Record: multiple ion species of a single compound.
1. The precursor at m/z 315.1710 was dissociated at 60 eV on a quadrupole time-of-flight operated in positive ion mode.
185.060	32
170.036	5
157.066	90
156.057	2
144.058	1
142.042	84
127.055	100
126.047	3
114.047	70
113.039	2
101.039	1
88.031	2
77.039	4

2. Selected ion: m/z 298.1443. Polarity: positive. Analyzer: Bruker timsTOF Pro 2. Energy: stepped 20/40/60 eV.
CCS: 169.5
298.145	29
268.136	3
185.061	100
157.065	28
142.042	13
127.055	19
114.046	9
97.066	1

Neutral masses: 314.1637 from 315.1710 as [M+H]+, 314.1636 from 298.1443 as [M+H-NH3]+.
formula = C18H22N2O3
fragments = from the [M+H-NH3]+ precursor, 185.061 C12H9O2+; 157.065 C11H9O+; 142.042 C10H6O+; 127.055 C10H7+; 114.046 C9H6+
smiles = COc1ccc(C(=O)NCC2(N)CCOCC2)c2ccccc12
